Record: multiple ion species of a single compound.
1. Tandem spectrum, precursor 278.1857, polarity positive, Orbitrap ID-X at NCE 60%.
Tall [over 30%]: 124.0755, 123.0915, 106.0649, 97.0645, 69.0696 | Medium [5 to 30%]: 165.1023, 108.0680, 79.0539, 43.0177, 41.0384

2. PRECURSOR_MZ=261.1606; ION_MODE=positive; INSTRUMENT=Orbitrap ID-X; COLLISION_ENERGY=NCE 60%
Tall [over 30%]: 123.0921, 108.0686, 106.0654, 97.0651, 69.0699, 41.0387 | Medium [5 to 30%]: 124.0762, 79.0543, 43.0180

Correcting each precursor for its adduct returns 260.1519 from 278.1857 as [M+NH4]+, 260.1533 from 261.1606 as [M+H]+.
Molecular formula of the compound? C15H20N2O2
Which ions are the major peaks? from the [M+H]+ precursor, 123.0921 C7H11N2+, 106.0654 C7H8N+, 97.0651 C6H9O+, 69.0699 C5H9+, 41.0387 C3H5+
Tentative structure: CC(=O)Nc1cccc(NC(=O)C2CC2(C)C)c1C
